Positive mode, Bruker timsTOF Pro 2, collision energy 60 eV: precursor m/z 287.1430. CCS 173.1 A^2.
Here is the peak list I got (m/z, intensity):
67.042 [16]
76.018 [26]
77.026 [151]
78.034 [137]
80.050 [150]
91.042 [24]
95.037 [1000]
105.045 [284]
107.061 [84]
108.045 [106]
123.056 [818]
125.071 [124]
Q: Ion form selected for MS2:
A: [M+H]+
Q: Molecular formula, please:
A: C13H22N2O3S
Q: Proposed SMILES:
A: O(c1ccc(CNS(=O)(=O)CCCC)cn1)C(C)C
